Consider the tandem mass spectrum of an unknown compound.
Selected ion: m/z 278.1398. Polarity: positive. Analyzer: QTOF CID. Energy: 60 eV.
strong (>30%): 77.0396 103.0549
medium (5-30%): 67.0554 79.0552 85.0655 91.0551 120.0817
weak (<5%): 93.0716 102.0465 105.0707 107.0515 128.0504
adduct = [M+H]+
neutral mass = 277.1314
precursor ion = C15H20NO4+
fragments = 120.0817 C8H10N+, 103.0549 C8H7+, 91.0551 C7H7+, 79.0552 C6H7+, 77.0396 C6H5+
formula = C15H19NO4
smiles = O=C(NCC(C(=O)O)c1ccccc1)C1CCCOC1
